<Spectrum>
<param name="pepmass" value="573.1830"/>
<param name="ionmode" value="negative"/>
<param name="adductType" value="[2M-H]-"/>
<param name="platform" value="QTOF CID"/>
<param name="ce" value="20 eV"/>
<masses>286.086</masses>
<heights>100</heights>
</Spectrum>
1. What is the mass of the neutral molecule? 287.0940
2. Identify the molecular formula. C11H17N3O4S
3. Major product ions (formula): 286.086 C11H16N3O4S-
